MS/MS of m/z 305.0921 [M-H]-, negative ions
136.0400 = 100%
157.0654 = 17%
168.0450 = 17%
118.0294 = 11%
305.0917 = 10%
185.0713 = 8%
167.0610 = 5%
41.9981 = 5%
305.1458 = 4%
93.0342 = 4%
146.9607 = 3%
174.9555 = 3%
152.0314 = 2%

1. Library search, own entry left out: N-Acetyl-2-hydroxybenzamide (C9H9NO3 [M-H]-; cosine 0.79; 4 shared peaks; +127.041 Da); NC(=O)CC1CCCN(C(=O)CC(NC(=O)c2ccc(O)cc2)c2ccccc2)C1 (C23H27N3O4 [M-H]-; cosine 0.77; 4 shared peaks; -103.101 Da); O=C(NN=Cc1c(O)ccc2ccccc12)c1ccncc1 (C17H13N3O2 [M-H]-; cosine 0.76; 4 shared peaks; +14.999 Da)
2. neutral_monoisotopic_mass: 306.1004
3. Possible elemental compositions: C13H14F4N2O2 (+0.8 ppm), C18H14N2O3 (-3.5 ppm), C11H19N2O6P (+4.3 ppm), C9H21F2N2O3PS (+5.0 ppm); 27 CHNOPSFCl formulas within 5 ppm
4. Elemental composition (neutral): C18H14N2O3
5. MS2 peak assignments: 168.0450 C11H6NO-; 136.0400 C7H6NO2-; 118.0294 C7H4NO-
6. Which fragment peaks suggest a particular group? 41.9981 = cyanate
7. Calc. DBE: 13
8. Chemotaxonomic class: Naphthalenes / Naphthols and derivatives
9. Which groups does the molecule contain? amide, phenol, benzene ring
10. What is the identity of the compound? HNASH
11. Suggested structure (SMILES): O=C(NN=Cc1c(O)ccc2ccccc12)c1ccccc1O
12. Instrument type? Orbitrap ID-X
13. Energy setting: 30% (normalized)
